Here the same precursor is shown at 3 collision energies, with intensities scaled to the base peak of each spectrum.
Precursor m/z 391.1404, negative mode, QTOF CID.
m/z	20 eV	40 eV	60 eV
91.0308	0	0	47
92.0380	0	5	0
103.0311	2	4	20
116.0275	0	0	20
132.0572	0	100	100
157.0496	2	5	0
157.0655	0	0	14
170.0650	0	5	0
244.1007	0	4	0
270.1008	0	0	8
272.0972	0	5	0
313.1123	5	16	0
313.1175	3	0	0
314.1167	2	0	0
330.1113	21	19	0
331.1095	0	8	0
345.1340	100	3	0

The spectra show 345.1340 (C20H17N4O2-) as the strongest signal at low energy, with 132.0572 (C7H6N3-) taking its place at high energy.
{"adduct": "[M+HCOO]-", "fragments": "345.1340 C20H17N4O2-; 313.1123 C19H13N4O-; 157.0655 C11H9O-; 132.0572 C7H6N3-; 103.0311 C6H3N2-", "formula": "C20H18N4O2", "smiles": "COc1ccc2ccccc2c1CNC(=O)c1ccc2nnc(C)n2c1"}
